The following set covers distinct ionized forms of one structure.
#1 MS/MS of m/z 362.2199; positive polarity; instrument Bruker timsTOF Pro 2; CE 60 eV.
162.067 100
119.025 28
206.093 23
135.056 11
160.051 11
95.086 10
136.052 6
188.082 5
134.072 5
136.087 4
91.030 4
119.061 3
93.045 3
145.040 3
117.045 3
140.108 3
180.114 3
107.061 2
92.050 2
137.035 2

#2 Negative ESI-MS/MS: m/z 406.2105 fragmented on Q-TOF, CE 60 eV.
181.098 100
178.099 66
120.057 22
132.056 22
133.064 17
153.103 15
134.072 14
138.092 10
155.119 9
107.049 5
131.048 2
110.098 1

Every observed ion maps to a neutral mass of 361.2126 from 362.2199 as [M+H]+, 361.2123 from 406.2105 as [M+HCOO]-.
- Molecular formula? C18H27N5O3
- Assign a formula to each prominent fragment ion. from the [M+HCOO]- precursor, 181.098 C9H13N2O2-, 178.099 C9H12N3O-, 153.103 C8H13N2O-, 132.056 C7H6N3-, 120.057 C6H6N3-
- Connectivity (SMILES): NC(=O)C1CCCCCC1NC(=O)Nc1ccc(N2CCOCC2)nc1
- Name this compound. 2-({[6-(morpholin-4-yl)pyridin-3-yl]carbamoyl}amino)cycloheptane-1-carboxamide
